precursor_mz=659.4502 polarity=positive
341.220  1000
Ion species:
[2M+Na]+
Neutral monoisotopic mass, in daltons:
318.2307
What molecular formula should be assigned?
C19H30N2O2
Which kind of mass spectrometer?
Bruker timsTOF Pro 2
CE:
stepped 20/40/60 eV
Collision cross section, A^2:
262.9
